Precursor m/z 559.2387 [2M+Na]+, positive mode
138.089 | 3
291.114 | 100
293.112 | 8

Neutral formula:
C13H20N2O2S
In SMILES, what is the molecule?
CC(NC(=O)NC1(CO)CCCC1)c1cccs1
Instrument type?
Bruker timsTOF Pro 2
Energy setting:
20/40/60 eV combined
Collision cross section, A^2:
233.6
